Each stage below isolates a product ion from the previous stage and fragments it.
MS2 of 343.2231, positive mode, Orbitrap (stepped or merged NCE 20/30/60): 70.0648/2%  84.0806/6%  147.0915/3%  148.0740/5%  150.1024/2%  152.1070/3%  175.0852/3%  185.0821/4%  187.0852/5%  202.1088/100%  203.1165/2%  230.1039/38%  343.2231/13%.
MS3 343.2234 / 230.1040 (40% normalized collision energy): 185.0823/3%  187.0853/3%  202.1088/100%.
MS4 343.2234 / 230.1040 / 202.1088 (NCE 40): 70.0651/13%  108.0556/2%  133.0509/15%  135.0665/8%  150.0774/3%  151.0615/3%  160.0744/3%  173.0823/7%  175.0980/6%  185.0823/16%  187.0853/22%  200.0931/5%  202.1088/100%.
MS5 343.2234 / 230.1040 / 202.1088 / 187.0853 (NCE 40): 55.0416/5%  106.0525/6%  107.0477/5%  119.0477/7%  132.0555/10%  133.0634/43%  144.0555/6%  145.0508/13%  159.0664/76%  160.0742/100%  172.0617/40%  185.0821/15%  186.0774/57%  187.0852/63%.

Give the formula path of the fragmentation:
C18H27N6O+, minus C7H15N gives C11H12N5O+, minus CO gives C10H12N5+, minus CH3 gives C9H9N5+
Ionized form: [M+H]+
Determine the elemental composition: C18H26N6O
SMILES: Cn1cnc2c(N3CCCC3C(=O)NCC3CCCCC3)ncnc21
